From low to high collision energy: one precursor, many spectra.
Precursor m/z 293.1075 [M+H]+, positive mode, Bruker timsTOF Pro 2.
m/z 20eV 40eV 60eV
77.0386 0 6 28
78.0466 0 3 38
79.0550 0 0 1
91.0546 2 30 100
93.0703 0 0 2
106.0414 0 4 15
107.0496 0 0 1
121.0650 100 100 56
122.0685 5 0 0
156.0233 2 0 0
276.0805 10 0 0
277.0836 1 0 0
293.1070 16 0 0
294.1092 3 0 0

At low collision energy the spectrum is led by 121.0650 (C8H9O+); at high energy, 91.0546 (C7H7+) takes over.
{"formula": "C13H16N4O2S", "smiles": "COc1cccc(CSc2nnc(C)n2CC(N)=O)c1"}
